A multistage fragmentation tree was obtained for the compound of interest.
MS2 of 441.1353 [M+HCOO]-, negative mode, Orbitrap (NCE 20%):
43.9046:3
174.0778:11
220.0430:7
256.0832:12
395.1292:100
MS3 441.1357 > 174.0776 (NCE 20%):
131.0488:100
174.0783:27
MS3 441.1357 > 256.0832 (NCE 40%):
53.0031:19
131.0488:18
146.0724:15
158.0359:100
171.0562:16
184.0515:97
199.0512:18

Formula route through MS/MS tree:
C20H21N6O4S- -(C8H11NO2S)-> C12H10N5O2-
{"formula": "C19H20N6O2S", "smiles": "Cn1nnnc1-c1cccc(NC(=O)CCC(=O)N2CCc3sccc3C2)c1"}
